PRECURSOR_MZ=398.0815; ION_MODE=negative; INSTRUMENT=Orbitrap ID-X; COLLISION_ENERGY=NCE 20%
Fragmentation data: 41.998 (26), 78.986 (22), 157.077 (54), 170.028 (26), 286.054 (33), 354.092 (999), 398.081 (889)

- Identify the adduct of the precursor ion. [M-H]-
- Exact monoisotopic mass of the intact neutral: 399.0889
- State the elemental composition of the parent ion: C19H16N3O5S-
- Major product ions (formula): 354.092 C18H16N3O3S-; 286.054 C15H12NO3S-; 157.077 C10H9N2-
- Calculated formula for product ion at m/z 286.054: C15H12NO3S-
- What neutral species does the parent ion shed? CO2 (carbon dioxide) to 354.092
- Signature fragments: 41.998 = cyanate
- Formula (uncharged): C19H17N3O5S
- Unsaturation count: 13
- What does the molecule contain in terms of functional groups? carboxylic acid, amide, sulfone, benzene ring, pyrazole
- SMILES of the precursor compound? CS(=O)(=O)c1cc(NC(=O)c2ccc(Cn3cccn3)cc2)cc(C(=O)O)c1
